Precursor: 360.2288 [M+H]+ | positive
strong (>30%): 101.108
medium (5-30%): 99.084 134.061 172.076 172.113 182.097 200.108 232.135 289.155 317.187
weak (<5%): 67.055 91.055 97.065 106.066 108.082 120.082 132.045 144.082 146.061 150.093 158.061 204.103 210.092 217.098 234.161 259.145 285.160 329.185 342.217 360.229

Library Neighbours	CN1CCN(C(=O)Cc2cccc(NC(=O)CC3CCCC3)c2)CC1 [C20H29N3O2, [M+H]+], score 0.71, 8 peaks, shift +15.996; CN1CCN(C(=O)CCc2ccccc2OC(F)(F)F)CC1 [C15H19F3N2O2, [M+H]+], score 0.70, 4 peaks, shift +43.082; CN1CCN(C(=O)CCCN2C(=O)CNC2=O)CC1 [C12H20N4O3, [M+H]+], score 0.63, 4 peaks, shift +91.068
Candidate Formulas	C20H29N3O3 (+1.8 ppm), C18H34NO4P (-2.8 ppm), C18H28F3N3O (+8.6 ppm), C12H30FN5O6 (+9.8 ppm); 28 CHNOPSFCl formulas within 10 ppm
Formula	C20H29N3O3
Fragments	317.187 C18H25N2O3+, 289.155 C16H21N2O3+, 232.135 C14H18NO2+, 200.108 C13H14NO+, 172.113 C12H14N+, 172.076 C11H10NO+, 134.061 C8H8NO+, 101.108 C5H13N2+
Smiles	COCC1(C(=O)Nc2cccc(CC(=O)N3CCN(C)CC3)c2)CCC1
Name	1-(methoxymethyl)-N-{3-[2-(4-methylpiperazin-1-yl)-2-oxoethyl]phenyl}cyclobutane-1-carboxamide
Instrument	Bruker timsTOF Pro 2
Collision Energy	40 eV
Ccs	185.0
